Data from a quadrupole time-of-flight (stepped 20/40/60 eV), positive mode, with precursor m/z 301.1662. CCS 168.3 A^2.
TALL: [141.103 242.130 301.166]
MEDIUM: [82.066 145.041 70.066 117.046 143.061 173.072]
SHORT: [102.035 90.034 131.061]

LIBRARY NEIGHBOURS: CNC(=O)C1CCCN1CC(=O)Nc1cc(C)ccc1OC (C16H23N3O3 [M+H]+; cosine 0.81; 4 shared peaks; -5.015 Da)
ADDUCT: [M+H]+
FORMULA: C16H20N4O2
SMILES: CNC(=O)C1CCCN1CCC(=O)Nc1ccccc1C#N
